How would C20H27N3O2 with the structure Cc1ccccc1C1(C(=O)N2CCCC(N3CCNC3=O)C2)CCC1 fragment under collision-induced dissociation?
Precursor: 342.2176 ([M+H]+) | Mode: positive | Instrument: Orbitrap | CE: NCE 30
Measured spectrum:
84.080(0.03); 117.070(0.12); 145.101(1.00); 170.129(0.37); 342.219(0.02)
